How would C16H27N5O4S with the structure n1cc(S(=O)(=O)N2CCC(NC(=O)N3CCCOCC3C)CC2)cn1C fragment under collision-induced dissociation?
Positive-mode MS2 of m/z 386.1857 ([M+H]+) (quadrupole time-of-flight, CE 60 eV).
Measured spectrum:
strong (>30%): 84.0452 116.1075 145.0073
medium (5-30%): 70.0663 72.0815 86.0607 88.0765 97.0401 98.0969
Collision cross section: 190.2
